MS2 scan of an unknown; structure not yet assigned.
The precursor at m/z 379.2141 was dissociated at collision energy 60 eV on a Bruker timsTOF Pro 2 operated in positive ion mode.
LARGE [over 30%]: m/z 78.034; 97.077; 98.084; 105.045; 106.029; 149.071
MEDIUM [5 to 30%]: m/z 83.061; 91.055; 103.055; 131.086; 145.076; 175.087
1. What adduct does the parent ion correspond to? [M+H]+
2. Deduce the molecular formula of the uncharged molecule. C22H26N4O2
3. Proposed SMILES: O=C(CN1CCN(C(=O)c2ccccn2)CC1)NCC1(c2ccccc2)CC1
